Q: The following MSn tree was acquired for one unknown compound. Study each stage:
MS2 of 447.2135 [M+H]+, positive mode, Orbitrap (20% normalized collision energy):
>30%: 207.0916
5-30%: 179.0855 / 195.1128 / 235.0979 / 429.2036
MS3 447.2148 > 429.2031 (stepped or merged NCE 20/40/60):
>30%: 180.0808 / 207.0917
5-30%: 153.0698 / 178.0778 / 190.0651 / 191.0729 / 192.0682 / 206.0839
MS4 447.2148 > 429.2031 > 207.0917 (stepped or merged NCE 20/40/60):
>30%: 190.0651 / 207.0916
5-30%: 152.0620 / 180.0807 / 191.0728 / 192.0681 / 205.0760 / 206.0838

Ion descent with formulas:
C24H27N6O3+ -(H2O)-> C24H25N6O2+ -(C10H14N4O2)-> C14H11N2+
Formula: C24H26N6O3
Class: Benzene and substituted derivatives / Biphenyls and derivatives
Name: Olmesartan
Smiles: CCCc1nc(C(C)(C)O)c(C(=O)O)n1Cc1ccc(-c2ccccc2-c2nn[nH]n2)cc1
